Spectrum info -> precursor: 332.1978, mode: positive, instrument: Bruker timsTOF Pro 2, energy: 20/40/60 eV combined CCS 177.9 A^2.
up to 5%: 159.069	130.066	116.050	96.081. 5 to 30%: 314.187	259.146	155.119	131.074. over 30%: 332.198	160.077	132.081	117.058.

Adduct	[M+H]+
Candidate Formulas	C13H28F3N3OS (0.0 ppm), C18H25N3O3 (+2.8 ppm), C16H27F2N3S (+3.5 ppm); 23 CHNOPSFCl formulas within 10 ppm
Formula	C18H25N3O3
Fragments	160.077 C10H10NO+; 132.081 C9H10N+; 117.058 C8H7N+
Smiles	CNC(=O)CC1(O)CCCN(C(=O)c2ccc(C)nc2C2CC2)C1
